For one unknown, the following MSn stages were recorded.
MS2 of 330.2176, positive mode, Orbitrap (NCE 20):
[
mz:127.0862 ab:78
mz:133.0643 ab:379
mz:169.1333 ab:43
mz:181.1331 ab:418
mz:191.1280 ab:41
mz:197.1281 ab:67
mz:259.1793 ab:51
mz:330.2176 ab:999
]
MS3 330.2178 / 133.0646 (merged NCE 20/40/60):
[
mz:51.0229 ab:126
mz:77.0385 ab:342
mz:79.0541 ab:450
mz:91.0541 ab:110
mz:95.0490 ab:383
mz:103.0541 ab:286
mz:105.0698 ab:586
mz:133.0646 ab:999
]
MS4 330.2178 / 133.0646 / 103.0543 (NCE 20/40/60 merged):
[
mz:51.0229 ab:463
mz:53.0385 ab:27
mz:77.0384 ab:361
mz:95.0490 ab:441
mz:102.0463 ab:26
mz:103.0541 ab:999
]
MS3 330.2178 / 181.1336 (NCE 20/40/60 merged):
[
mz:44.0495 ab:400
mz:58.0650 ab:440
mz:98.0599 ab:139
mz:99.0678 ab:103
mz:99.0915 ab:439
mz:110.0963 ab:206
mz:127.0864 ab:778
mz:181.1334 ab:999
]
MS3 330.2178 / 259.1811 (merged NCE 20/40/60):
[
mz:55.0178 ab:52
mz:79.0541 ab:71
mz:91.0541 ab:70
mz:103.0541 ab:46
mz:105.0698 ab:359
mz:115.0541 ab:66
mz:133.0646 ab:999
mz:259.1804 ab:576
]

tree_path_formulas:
C19H28N3O2+, minus C10H19N3O gives C9H9O+, minus CH2O gives C8H7+
C19H28N3O2+, minus C9H11NO gives C10H17N2O+
C19H28N3O2+, minus C3H5NO gives C16H23N2O+
Question: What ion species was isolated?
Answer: [M+H]+
Question: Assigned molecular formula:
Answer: C19H27N3O2
Question: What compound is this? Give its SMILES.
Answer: CCc1ccccc1C(=O)NC1CCN(C2CCN(C)C2=O)CC1
